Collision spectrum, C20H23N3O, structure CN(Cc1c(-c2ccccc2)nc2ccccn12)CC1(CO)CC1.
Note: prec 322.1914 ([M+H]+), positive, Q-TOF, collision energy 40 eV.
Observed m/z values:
195.092:1.00 C13H11N2+
128.108:0.08 C7H14NO+
207.092:0.07 C14H11N2+
CCS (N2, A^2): 177.7
